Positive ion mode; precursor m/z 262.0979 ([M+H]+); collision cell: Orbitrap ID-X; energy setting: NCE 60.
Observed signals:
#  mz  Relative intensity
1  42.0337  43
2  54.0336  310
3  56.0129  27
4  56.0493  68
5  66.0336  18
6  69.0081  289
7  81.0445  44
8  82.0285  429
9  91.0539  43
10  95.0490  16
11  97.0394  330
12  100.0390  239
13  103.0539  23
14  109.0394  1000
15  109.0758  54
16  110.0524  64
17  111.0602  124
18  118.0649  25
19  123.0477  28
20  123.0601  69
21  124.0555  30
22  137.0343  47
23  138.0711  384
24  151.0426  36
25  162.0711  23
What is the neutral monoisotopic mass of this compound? 261.0914. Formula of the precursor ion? C13H13FN3O2+. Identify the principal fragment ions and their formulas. 138.0711 C8H9FN+, 137.0343 C6H5N2O2+, 111.0602 C7H8F+, 110.0524 C7H7F+, 109.0394 C5H5N2O+, 97.0394 C4H5N2O+, 81.0445 C4H5N2+, 42.0337 C2H4N+. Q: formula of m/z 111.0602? C7H8F+. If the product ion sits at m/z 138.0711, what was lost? C5H4N2O2. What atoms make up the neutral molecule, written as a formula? C13H12FN3O2. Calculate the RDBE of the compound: 9. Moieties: amide, benzene ring, pyrimidine, aryl fluoride. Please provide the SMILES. c1(F)ccc(NC(=O)Cn2cccnc2=O)cc1C.
